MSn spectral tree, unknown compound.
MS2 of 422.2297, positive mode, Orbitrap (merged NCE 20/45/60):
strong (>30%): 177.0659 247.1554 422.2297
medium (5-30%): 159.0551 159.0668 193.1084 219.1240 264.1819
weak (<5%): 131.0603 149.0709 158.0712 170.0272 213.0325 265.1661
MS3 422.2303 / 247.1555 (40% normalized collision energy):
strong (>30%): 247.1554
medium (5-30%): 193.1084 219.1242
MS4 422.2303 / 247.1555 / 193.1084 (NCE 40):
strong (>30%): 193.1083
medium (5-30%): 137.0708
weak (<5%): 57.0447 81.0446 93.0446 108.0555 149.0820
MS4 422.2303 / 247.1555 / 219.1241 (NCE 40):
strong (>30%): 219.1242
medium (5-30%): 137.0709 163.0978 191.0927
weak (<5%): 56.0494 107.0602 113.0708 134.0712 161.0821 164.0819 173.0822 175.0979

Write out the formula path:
C22H28N7O2+, minus C9H9N3O gives C13H19N4O+, minus C4H6 gives C9H13N4O+
C22H28N7O2+, minus C9H9N3O gives C13H19N4O+, minus C2H4 gives C11H15N4O+
In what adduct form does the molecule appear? [M+H]+. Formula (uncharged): C22H27N7O2. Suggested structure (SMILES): c1ccc2[nH]c(C)nc2c1C(=O)NC1CCCN(c2cc(N3CCOCC3)ncn2)C1.
